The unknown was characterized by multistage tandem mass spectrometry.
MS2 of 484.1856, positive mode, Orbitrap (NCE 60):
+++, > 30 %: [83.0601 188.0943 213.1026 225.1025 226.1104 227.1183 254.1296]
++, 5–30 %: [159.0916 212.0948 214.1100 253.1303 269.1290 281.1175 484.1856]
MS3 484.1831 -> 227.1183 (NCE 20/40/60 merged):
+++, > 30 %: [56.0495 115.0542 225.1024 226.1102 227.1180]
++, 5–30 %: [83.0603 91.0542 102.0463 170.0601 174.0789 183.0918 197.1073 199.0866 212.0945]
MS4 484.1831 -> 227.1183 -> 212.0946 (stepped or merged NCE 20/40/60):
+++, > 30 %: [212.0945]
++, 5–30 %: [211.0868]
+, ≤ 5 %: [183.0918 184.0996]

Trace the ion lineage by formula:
C26H25F3N3O3+ -(C12H10F3NO2)-> C14H15N2O+ -(CH3)-> C13H12N2O+
- Which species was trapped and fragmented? [M+H]+
- Molecular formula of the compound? C26H24F3N3O3
- Canonical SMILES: c1nc(C)cn1-c1ccc(C=C2CCC3COCC(c4cc(F)c(F)c(F)c4)N3C2=O)cc1OC
- Annotated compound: gamma-Secretase Modulators
